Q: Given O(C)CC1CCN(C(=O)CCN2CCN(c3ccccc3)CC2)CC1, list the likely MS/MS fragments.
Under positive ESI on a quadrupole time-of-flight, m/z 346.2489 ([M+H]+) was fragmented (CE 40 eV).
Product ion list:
<peaks>
moz = 70.065 i = 24 id = C4H8N+
moz = 104.050 i = 6 id = C7H6N+
moz = 132.081 i = 49 id = C9H10N+
moz = 160.100 i = 16 id = C10H12N2+
moz = 175.123 i = 100 id = C11H15N2+
moz = 184.134 i = 4 id = C10H18NO2+
</peaks>
CCS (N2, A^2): 194.6
